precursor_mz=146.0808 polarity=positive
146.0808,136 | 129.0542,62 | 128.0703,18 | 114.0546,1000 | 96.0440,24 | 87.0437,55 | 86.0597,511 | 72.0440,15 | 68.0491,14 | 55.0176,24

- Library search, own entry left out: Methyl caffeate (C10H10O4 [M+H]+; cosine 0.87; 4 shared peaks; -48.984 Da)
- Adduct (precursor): [M+H]+
- What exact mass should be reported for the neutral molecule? 145.0739
- Formulas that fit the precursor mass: C6H11NO3 (-2.5 ppm)
- Give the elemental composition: C6H11NO3
- Assigned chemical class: Carboxylic acids and derivatives / Amino acids, peptides, and analogues
- Does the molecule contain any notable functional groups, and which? ester, ketone, methoxy, primary amine
- Any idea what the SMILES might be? COC(=O)CCC(=O)CN
- Which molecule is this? Methyl aminolevulinate
- Instrument: Orbitrap ID-X
- Energy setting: NCE 15%
